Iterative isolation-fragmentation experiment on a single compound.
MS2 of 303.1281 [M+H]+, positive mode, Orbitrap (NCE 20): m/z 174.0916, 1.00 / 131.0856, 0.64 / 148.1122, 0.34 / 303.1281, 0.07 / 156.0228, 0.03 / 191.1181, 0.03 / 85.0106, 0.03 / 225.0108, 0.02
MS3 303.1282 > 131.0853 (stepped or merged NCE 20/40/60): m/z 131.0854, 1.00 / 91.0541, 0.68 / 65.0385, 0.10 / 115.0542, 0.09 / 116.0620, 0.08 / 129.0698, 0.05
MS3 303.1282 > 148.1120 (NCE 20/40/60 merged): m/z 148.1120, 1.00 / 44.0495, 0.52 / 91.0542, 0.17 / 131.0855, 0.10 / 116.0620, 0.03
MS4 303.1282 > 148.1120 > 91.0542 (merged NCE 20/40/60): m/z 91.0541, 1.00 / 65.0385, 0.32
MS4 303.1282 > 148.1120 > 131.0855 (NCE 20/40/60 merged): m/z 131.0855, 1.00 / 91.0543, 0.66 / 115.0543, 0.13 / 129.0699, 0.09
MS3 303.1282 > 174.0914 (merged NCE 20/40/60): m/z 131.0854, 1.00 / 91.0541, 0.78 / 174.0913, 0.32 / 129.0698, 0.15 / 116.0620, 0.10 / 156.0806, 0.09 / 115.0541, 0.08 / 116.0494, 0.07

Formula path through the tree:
C15H19N4OS+ -(C5H8N4OS)-> C10H11+
C15H19N4OS+ -(C5H5N3OS)-> C10H14N+ -(C3H7N)-> C7H7+
C15H19N4OS+ -(C5H5N3OS)-> C10H14N+ -(H3N)-> C10H11+
C15H19N4OS+ -(C4H7N3S)-> C11H12NO+
{"formula": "C15H18N4OS", "smiles": "CC(NC(=O)N1Cc2ccccc2CC1C)c1csnn1"}
